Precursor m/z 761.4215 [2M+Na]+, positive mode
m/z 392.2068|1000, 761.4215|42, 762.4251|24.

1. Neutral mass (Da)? 369.2165
2. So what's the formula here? C20H27N5O2
3. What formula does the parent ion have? C40H54N10NaO4+
4. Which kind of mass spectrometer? Bruker timsTOF Pro 2
5. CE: 20/40/60 eV combined
6. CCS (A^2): 272.1
